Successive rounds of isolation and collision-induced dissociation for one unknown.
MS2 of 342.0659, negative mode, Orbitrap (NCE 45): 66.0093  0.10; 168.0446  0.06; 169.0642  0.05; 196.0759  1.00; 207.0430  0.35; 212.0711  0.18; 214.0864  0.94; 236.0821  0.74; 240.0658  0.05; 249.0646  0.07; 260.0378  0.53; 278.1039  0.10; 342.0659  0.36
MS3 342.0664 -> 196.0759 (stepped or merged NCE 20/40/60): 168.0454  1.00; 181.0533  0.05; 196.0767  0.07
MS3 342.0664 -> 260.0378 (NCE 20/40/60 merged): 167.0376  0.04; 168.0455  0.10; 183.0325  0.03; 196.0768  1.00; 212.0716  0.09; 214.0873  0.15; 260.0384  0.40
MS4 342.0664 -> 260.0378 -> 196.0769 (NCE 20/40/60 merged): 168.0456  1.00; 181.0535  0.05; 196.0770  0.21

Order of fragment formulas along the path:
C15H12N5O3S- -(C2H2N4O2S)-> C13H10NO-
C15H12N5O3S- -(C2H2N4)-> C13H10NO3S- -(O2S)-> C13H10NO-
- which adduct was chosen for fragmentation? [M-H]-
- Formula: C15H13N5O3S
- Identify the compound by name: 1-ethyl-2-oxo-N-(1H-1,2,4-triazol-3-yl)-1,2-dihydrobenzo[cd]indole-6-sulfonamide
- Annotation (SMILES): CCN1C(=O)c2cccc3c(S(=O)(=O)Nc4ncn[nH]4)ccc1c23
